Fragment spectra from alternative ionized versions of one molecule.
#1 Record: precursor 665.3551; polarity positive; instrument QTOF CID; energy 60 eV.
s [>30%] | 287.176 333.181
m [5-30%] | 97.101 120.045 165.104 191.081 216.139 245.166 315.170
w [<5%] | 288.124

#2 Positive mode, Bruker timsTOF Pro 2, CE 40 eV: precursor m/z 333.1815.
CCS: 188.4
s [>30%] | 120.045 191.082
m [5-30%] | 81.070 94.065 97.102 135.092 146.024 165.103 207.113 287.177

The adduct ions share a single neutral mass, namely 332.1739 from 665.3551 as [2M+H]+, 332.1742 from 333.1815 as [M+H]+.
- Molecular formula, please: C18H24N2O4
- Fragmentation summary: from the [M+H]+ precursor, 191.082 C10H11N2O2+; 165.103 C9H13N2O+; 146.024 C8H4NO2+; 135.092 C8H11N2+; 120.045 C7H6NO+
- Top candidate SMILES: CCNC(=O)c1ccc(NC(=O)CC2(C(=O)O)CCCCC2)cc1
